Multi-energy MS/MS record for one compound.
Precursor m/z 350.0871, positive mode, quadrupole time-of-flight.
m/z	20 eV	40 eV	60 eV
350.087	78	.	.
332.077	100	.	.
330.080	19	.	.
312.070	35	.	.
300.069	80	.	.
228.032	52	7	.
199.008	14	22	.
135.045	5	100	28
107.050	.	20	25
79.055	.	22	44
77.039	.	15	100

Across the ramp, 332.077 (C14H16F2NO4S+) is the base peak at the low end and 77.039 (C3H6FO+) at the high end.
1. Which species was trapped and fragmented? [M+H]+
2. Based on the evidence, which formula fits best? C14H17F2NO5S
3. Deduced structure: Cc1c(C(=O)O)cccc1S(=O)(=O)N1CCC(F)(F)C(CO)C1
